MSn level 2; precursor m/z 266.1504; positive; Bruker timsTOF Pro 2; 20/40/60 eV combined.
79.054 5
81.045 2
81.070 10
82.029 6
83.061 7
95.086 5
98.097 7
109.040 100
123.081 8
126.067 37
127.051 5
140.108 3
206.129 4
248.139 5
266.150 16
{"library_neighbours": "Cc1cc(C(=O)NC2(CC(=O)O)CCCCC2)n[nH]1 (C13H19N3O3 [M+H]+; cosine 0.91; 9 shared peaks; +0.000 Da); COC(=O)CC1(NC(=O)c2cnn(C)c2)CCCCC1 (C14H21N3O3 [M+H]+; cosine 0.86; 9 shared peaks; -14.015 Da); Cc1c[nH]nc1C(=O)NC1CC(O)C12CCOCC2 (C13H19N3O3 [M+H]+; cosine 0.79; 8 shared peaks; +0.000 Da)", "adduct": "[M+H]+", "neutral_mass": "265.1426", "candidate_formulas": "C13H19N3O3 (+1.8 ppm), C11H16FN7 (-7.5 ppm), C13H22ClF2N (+8.4 ppm); 10 CHNOPSFCl formulas within 10 ppm", "formula": "C13H19N3O3", "rdbe": "6", "smiles": "Cn1cc(C(=O)NC2(CC(=O)O)CCCCC2)cn1", "name": "2-[1-(1-methyl-1H-pyrazole-4-amido)cyclohexyl]acetic acid"}
